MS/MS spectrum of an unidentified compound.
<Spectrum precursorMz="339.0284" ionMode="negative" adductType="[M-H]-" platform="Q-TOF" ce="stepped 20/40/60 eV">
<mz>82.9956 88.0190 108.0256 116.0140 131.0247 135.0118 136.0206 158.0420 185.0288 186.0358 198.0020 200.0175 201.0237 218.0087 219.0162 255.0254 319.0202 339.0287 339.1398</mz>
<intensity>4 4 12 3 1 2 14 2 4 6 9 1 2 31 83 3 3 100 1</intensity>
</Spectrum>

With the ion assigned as [M-H]-, the free molecule has mass 339.0284 + 1.0073 = 340.0357.
Exam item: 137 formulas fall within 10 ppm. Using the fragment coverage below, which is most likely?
C12H7F3N6OS +0.8 ppm, 100%
C14H13FN2O3S2 +1.5 ppm, 100%
C10H9F4N4O3P +2.5 ppm, 100%
C9H8F4N6O2S -2.6 ppm, 100%
Same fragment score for C14H13FN2O3S2 and C12H7F3N6OS; reported formula C14H13FN2O3S2 (error +1.5 ppm, RDBE 9).
Interpreting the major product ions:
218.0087 C11H5FNOS-, loss of C3H7NO2S
198.0020 C11H4NOS-, loss of C3H8FNO2S
136.0206 C7H3FNO-, loss of C7H9NO2S2
108.0256 C6H3FN-, loss of C8H9NO3S2
82.9956 C4H3S-, loss of C10H9FN2O3S
Identified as N-[3-(cyclopropylsulfamoyl)-4-fluorophenyl]thiophene-3-carboxamide (C14H13FN2O3S2); SMILES: O=C(Nc1ccc(F)c(S(=O)(=O)NC2CC2)c1)c1ccsc1
